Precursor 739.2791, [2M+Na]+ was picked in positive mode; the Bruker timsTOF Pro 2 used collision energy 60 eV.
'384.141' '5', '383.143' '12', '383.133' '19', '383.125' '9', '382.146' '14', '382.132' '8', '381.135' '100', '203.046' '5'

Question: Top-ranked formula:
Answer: C20H23ClN2O2
